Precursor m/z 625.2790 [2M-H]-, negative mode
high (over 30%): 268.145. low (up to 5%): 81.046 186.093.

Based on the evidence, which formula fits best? C17H19N3O3
Report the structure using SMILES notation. O=C(O)C(NC(=O)C1CCc2ccccc2C1)c1ccnn1C
Which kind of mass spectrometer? Bruker timsTOF Pro 2
CE: 60 eV
CCS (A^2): 251.4
